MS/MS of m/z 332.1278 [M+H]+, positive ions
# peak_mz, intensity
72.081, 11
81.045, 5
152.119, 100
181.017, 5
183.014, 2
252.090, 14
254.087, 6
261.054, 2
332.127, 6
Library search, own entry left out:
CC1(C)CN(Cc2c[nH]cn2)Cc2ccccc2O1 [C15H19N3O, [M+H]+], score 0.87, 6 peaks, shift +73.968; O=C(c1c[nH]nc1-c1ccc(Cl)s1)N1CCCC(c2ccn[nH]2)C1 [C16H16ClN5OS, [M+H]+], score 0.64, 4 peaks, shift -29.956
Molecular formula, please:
C16H18ClN5O
Formula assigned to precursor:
C16H19ClN5O+
Main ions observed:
252.090 C12H15ClN3O+; 181.017 C8H6ClN2O+; 152.119 C8H14N3+; 81.045 C4H5N2+; 72.081 C4H10N+
Annotation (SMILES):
c1(CN(Cc2nnc(-c3ccccc3Cl)o2)C(C)C)c[nH]cn1
Instrument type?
Bruker timsTOF Pro 2
Which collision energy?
20 eV
CCS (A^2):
182.4
